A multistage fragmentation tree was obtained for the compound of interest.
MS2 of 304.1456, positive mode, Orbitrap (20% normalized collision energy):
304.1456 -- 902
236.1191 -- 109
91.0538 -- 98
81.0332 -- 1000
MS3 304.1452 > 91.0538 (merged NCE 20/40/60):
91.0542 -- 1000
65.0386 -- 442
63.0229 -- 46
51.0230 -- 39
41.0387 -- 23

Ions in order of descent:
C19H18N3O+ -(C12H11N3O)-> C7H7+
ADDUCT: [M+H]+
FORMULA: C19H17N3O
CLASS: Organoheterocyclic compounds > Benzimidazoles
SMILES: c1ccc(Cn2c(NCc3ccco3)nc3ccccc32)cc1
